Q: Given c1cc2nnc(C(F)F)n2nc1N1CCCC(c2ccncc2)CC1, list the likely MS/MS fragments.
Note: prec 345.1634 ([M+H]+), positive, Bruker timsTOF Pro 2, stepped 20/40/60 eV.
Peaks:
mz,intensity,formula
80.0503,57,C5H6N+
106.0653,53,C7H8N+
117.0589,77,
118.0647,77,C8H8N+
120.0815,65,C8H10N+
123.0356,71,
130.0654,149,C9H8N+
132.0824,74,C9H10N+
144.0827,37,C10H10N+
146.0973,59,C10H12N+
151.0420,71,C6H4FN4+
171.0485,36,C6H5F2N4+
175.1240,60,C11H15N2+
305.1496,40,C17H17N6+
325.1579,871,C17H18FN6+
345.1634,999,C17H19F2N6+
Ion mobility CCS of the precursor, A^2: 176.0
